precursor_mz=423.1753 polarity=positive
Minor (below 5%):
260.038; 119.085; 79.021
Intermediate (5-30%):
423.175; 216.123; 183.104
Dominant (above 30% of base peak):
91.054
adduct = [M+H]+
formula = C24H26N2O3S
precursor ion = C24H27N2O3S+
diagnostic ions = 91.054 = benzyl/tropylium
smiles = CCCCN(Cc1ccccc1)C(=O)c1ccc(S(=O)(=O)Nc2ccccc2)cc1
instrument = Orbitrap ID-X
collision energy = NCE 20
